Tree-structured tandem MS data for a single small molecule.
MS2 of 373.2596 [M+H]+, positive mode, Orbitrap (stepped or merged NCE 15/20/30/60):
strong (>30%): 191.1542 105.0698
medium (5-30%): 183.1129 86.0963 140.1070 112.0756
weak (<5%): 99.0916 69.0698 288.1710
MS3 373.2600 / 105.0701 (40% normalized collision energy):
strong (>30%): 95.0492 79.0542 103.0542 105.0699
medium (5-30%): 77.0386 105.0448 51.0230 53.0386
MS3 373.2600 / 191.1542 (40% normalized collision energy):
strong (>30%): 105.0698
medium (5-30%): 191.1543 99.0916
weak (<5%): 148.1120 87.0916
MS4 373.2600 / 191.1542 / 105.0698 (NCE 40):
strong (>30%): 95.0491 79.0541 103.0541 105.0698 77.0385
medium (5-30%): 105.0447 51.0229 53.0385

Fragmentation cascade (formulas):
C21H33N4O2+, minus C13H24N4O2 gives C8H9+
C21H33N4O2+, minus C9H14N2O2 gives C12H19N2+, minus C4H10N2 gives C8H9+
Formula	C21H32N4O2
Smiles	O=C(CCNC(=O)N1CCN(CCc2ccccc2)CC1)N1CCCCC1
